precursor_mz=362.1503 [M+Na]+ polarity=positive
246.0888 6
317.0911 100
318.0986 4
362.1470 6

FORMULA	C16H22FN3O4
FRAGMENTS	318.0986 C14H16FN2NaO4+; 317.0911 C14H15FN2NaO4+
SMILES	CCNC(=O)NC(=O)CNc1cc(F)ccc1OCC1CCCO1
NAME	3-ethyl-1-[2-({5-fluoro-2-[(oxolan-2-yl)methoxy]phenyl}amino)acetyl]urea
INSTRUMENT	Bruker timsTOF Pro 2
COLLISION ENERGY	20/40 eV combined
CCS	256.3
